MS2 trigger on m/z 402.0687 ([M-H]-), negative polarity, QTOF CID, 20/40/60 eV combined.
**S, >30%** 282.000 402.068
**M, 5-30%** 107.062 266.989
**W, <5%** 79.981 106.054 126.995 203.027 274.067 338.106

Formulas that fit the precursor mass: C19H18ClN3O3S (+0.6 ppm), C17H15ClFN7S (-5.6 ppm), C12H23ClN3O6PS (+6.5 ppm), C17H17F3NO5P (-9.1 ppm), C13H24ClFN3O2PS2 (+9.8 ppm); 203 CHNOPSFCl formulas within 10 ppm
Molecular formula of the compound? C19H18ClN3O3S
Which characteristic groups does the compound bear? sulfonamide, benzene ring, pyrrolidine, imidazole, aryl chloride
Best-matching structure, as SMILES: O=S(=O)(c1ccc(Oc2ccccc2Cl)cc1)N1CCCC1c1ncc[nH]1
